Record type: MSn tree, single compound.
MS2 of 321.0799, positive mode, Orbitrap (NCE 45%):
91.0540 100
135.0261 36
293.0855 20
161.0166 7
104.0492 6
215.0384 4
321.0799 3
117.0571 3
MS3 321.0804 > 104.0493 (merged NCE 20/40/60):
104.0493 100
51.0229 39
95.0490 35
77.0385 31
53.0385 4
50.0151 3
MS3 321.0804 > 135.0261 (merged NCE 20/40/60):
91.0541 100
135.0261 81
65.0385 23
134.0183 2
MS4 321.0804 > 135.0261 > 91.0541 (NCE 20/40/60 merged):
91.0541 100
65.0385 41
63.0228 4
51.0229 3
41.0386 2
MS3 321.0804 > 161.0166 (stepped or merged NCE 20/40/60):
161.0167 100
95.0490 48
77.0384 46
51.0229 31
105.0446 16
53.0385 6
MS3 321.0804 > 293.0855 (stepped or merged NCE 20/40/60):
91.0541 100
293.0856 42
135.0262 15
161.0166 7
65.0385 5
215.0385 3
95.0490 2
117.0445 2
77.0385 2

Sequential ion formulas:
C17H13N4OS+ -(CO)-> C16H13N4S+
ADDUCT	[M+H]+
FORMULA	C17H12N4OS
SMILES	O=c1c(-c2ccccc2)nnc2sc(Cc3ccccc3)nn12
